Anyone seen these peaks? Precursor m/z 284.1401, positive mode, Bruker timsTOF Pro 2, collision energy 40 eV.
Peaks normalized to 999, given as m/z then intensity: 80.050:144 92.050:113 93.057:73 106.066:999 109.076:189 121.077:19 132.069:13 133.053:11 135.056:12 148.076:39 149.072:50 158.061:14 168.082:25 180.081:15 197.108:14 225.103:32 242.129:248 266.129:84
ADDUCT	[M+H]+
NEUTRAL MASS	283.1321
NEUTRAL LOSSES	H2O (water) to 266.129, C2H2O (ketene) to 242.129
FORMULA	C16H17N3O2
RDBE	10
SMILES	CC(=O)Nc1ccc(CC(=O)NCc2ccncc2)cc1
